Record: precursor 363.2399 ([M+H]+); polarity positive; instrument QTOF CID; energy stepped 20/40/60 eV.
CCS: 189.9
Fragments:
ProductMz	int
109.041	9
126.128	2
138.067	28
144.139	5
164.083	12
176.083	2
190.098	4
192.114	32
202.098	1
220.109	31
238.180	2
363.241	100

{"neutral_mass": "362.2318", "precursor_ion": "C19H31N4O3+", "fragments": "220.109 C11H14N3O2+, 192.114 C10H14N3O+, 138.067 C6H8N3O+", "formula": "C19H30N4O3", "rdbe": "7", "groups": "amide; alcohol; methoxy; piperidine; pyrrolidine; pyrimidine", "smiles": "CCCC1(CO)CCN(C(=O)C2CCN(c3nccc(OC)n3)CC2)C1", "name": "{1-[1-(4-methoxypyrimidin-2-yl)piperidine-4-carbonyl]-3-propylpyrrolidin-3-yl}methanol"}
